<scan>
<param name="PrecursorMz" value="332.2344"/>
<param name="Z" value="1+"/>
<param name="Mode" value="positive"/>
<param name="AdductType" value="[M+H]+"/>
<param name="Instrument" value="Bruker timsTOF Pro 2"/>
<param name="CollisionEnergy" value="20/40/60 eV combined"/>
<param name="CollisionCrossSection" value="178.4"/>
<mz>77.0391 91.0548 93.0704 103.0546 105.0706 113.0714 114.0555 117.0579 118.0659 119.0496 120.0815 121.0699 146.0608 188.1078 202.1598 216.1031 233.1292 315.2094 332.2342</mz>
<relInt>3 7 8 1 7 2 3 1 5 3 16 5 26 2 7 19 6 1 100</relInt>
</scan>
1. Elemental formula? C19H29N3O2
2. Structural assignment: C(=O)(NCc1ccccc1CN1CCCCCC1)C(C)CC(N)=O
